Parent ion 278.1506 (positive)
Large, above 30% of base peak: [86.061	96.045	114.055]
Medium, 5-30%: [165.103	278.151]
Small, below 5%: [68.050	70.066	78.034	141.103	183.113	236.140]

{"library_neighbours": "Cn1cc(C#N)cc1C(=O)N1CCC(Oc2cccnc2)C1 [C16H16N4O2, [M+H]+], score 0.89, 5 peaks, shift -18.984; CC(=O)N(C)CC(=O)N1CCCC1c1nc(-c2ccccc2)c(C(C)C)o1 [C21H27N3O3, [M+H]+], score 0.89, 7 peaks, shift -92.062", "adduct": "[M+H]+", "neutral_mass": "277.1426", "candidate_formulas": "C11H20FN3O4 (-1.7 ppm), C14H19N3O3 (+2.5 ppm), C12H24NO4P (-3.5 ppm); 12 CHNOPSFCl formulas within 10 ppm", "formula": "C14H19N3O3", "precursor_ion": "C14H20N3O3+", "smiles": "CC(=O)N(C)CC(=O)N1CCC(Oc2ccncc2)C1", "instrument": "Bruker timsTOF Pro 2", "collision_energy": "20/40/60 eV combined"}
